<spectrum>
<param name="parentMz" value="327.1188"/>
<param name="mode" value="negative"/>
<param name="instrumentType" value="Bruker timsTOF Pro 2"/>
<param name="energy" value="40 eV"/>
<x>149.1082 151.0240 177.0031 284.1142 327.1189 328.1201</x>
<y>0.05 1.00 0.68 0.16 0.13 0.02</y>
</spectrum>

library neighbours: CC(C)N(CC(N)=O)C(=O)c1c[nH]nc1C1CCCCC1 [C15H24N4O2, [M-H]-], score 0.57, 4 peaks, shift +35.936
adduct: [M-H]-
candidate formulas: C13H15F3N6O (+0.4 ppm), C17H25ClO2S (-0.9 ppm), C10H25ClN6S2 (-3.0 ppm), C10H16F4N6O2 (-3.1 ppm); 59 CHNOPSFCl formulas within 10 ppm
formula: C13H15F3N6O
fragments: 177.0031 C4F3N4O-; 151.0240 C3H2F3N4-; 149.1082 C9H13N2-
smiles: O=C(Nc1nnc(C(F)(F)F)[nH]1)c1cc(C2CCCCC2)n[nH]1
